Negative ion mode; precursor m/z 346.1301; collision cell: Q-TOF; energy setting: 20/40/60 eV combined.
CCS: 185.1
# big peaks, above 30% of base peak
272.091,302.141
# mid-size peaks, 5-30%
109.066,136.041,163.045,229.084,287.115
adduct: [M-H]-
formula: C18H21NO6
groups: carboxylic acid, amide, methoxy, benzene ring, furan
smiles: CCc1cc(C)c(C(=O)NC(C(=O)O)c2ccc(OC)cc2OC)o1
name: 2-(2,4-dimethoxyphenyl)-2-[(5-ethyl-3-methylfuran-2-yl)formamido]acetic acid
